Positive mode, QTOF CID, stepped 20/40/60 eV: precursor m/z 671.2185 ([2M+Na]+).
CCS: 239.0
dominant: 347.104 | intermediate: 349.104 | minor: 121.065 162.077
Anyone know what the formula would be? C15H20N2O4S. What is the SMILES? CCCc1noc(C(C)S(=O)(=O)Cc2cccc(OC)c2)n1.
